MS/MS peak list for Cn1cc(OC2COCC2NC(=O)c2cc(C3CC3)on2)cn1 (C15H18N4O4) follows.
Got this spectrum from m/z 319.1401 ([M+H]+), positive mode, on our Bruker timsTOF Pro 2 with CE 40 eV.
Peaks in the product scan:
94.066, 19 = C6H8N+; 99.056, 15 = C4H7N2O+; 111.056, 55 = C5H7N2O+; 136.040, 100 = C7H6NO2+; 137.072, 13 = C7H9N2O+; 139.087, 15 = C7H11N2O+; 149.072, 22 = C8H9N2O+; 167.082, 38 = C8H11N2O2+
